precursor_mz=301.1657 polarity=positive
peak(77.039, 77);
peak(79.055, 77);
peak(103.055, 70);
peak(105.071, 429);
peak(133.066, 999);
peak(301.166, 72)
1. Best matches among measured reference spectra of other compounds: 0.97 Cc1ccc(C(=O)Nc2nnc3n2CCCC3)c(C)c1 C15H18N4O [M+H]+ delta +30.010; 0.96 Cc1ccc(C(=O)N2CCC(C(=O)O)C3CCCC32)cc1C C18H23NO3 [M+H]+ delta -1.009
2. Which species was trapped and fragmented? [M+H]+
3. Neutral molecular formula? C16H20N4O2
4. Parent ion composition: C16H21N4O2+
5. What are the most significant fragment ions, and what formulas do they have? 133.066 C9H9O+; 105.071 C8H9+; 103.055 C8H7+; 77.039 C6H5+
6. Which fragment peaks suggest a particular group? 77.039 = phenyl
7. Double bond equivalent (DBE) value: 9
8. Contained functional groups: amide; benzene ring; piperidine
9. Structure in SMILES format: Cc1cccc(C(=O)N2CCC(c3nc(=O)[nH][nH]3)CC2)c1C
10. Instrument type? Bruker timsTOF Pro 2
11. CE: 20/40/60 eV combined
12. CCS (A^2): 175.3
